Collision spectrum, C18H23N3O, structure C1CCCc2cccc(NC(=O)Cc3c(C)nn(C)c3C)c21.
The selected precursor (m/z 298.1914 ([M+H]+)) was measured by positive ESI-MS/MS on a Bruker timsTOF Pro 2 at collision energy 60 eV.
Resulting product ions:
(82.0661,18)
(106.0657,15)
(109.0766,3)
(123.0924,100)
CCS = 178.0
